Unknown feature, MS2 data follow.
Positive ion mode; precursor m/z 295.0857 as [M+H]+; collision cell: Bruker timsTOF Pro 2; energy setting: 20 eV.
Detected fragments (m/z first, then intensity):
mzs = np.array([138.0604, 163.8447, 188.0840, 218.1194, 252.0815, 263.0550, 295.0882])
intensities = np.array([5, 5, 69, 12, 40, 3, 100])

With [M+H]+ as the ion type, we get M = 295.0857 - 1.0073 = 294.0784.
formula_candidates=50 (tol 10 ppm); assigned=C12H14N4O3S; error=-0.8 ppm; rdbe=8
Subformula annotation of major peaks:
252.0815 C11H14N3O2S+, loss of CHNO
218.1194 C11H14N4O+, loss of CHO2S
138.0604 C4H12NO2S+, loss of C8H3N3O
Assigned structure O=S1(=O)CCN(c2noc(-c3ccccc3)n2)CCN1; molecular formula C12H14N4O3S.
